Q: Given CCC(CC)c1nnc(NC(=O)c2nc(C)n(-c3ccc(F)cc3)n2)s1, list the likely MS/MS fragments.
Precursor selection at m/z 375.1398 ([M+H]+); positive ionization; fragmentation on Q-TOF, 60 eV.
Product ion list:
mz <- c(95.0299, 127.9917, 135.0358, 154.0075, 169.0312, 178.0783, 198.0705, 204.0574)
int <- c(21, 38, 54, 100, 23, 27, 60, 27)
annotation <- c("C6H4F+", "C3H2N3OS+", NA, NA, NA, "C9H9FN3+", "C8H12N3OS+", "C10H7FN3O+")
